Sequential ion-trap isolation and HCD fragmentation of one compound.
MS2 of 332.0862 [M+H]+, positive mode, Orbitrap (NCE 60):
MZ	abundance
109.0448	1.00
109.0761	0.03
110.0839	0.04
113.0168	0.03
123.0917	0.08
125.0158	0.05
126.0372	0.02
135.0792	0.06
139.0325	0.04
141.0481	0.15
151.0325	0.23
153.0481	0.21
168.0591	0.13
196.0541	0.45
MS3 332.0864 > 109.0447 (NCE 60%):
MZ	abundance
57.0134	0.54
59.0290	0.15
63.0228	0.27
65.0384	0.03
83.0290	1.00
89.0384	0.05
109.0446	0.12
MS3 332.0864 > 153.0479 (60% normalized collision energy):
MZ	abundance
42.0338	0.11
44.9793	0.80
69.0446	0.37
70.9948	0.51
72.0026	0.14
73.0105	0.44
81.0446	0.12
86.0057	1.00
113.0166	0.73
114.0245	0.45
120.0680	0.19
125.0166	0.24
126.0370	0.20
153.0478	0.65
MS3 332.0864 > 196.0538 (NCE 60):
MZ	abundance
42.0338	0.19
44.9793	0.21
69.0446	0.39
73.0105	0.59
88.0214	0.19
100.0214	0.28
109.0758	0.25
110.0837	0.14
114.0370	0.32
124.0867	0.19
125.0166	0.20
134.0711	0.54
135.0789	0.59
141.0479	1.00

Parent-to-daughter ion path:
C16H15FN3O2S+ -(C9H9N3O2S)-> C7H6F+
C16H15FN3O2S+ -(C9H6FNO2)-> C7H9N2S+
C16H15FN3O2S+ -(C8H5FO)-> C8H10N3OS+
1. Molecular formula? C16H14FN3O2S
2. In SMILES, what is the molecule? Cc1nc2scc(C)n2c(=O)c1NC(=O)Cc1ccc(F)cc1
